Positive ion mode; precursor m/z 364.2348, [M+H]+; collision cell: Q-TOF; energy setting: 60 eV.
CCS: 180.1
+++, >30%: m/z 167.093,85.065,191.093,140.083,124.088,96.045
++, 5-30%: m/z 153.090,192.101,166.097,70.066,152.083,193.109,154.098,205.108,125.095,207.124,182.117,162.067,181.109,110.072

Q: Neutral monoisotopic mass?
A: 363.2270
Q: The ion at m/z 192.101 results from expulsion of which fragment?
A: C7H16N4O
Q: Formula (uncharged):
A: C18H29N5O3
Q: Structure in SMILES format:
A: CC1CCC(C(=O)N2CCC(N(C)Cc3cc(=O)[nH]c(N(C)C)n3)C2)O1
